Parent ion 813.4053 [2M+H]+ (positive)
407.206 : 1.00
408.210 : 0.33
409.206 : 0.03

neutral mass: 406.1980
formula: C21H25F3N4O
precursor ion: C42H51F6N8O2+
smiles: C1C(CNC(=O)C2CCCN2)CCCN1c1cc(C(F)(F)F)nc2ccccc12
instrument: Bruker timsTOF Pro 2
collision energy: stepped 20/40/60 eV
ccs: 262.8
